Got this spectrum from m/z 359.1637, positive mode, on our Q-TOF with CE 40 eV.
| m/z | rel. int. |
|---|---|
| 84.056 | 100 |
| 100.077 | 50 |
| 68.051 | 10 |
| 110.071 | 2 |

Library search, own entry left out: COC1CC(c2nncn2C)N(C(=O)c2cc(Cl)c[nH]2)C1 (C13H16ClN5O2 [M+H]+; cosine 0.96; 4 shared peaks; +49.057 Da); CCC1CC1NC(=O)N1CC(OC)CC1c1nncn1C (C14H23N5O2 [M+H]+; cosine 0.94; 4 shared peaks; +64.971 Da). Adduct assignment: [M+H]+. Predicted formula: C17H19FN6O2. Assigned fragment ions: 100.077 C5H10NO+; 84.056 C3H6N3+; 68.051 C4H6N+. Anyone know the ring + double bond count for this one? 11. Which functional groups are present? methoxy, nitrile, urea, benzene ring, pyrrolidine, aryl fluoride. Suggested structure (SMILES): COC1CC(c2nncn2C)N(C(=O)NCc2ccc(C#N)c(F)c2)C1.
